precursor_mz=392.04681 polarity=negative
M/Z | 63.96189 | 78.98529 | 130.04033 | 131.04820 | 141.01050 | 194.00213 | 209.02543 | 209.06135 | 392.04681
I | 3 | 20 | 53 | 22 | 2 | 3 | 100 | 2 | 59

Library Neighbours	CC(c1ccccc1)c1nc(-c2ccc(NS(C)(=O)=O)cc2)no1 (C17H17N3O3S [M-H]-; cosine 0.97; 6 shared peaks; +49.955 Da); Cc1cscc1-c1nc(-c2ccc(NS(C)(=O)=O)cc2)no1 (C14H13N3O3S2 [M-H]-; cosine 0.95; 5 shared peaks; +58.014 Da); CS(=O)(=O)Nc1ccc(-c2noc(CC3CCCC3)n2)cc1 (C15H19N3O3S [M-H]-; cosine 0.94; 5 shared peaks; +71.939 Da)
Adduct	[M-H]-
Neutral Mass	393.0550
Formula	C17H16ClN3O4S
Precursor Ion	C17H15ClN3O4S-
Smiles	Clc1ccc(OCc2nc(-c3ccc(NS(C)(=O)=O)cc3)no2)c(C)c1
Instrument	Orbitrap ID-X
Collision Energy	NCE 20/45/60 merged
